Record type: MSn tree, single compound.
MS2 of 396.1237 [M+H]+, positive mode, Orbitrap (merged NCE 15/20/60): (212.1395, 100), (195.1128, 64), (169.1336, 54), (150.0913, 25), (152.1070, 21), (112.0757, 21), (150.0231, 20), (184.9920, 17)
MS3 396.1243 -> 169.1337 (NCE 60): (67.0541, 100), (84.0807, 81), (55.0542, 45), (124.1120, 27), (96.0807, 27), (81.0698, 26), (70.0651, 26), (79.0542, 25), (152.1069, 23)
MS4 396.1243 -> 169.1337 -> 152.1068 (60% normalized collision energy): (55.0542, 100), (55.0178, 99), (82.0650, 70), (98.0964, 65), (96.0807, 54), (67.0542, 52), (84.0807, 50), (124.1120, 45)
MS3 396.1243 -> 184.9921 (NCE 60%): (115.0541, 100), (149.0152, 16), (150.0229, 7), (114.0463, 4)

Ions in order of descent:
C19H24Cl2N3O2+ -(C10H7Cl2NO)-> C9H17N2O+ -(H3N)-> C9H14NO+
C19H24Cl2N3O2+ -(C10H17N3O2)-> C9H7Cl2+
1. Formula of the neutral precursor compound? C19H23Cl2N3O2
2. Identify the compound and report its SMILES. Clc1ccc2c(c1Cl)CCC2NC(=O)N1CCCCC1C1CNC(=O)C1
